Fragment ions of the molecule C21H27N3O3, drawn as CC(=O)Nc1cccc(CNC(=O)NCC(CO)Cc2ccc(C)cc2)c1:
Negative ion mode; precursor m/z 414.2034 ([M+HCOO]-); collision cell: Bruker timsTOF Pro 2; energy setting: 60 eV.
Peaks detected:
91.056[6],
117.077[4],
118.030[3],
119.061[21],
121.077[100],
131.087[6],
134.060[14],
145.066[42],
147.056[25],
147.083[59],
163.087[61],
189.067[13]
